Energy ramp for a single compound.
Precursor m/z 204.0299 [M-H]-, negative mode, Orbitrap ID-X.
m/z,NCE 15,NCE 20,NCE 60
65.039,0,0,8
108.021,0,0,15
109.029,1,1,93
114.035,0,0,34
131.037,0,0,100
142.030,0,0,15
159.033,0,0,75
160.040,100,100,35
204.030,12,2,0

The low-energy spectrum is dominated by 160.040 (C9H6NO2-), the high-energy spectrum by 131.037 (C8H5NO-).
Question: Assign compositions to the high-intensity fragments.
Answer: 160.040 C9H6NO2-, 159.033 C9H5NO2-, 142.030 C9H4NO-, 131.037 C8H5NO-, 114.035 C8H4N-, 109.029 C6H5O2-, 108.021 C6H4O2-
Question: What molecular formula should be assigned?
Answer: C10H7NO4
Question: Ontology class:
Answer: Phenylpropanoids and polyketides > Cinnamic acids and derivatives > Hydroxycinnamic acids and derivatives
Question: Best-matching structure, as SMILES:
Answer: N#CC(=Cc1ccc(O)c(O)c1)C(=O)O
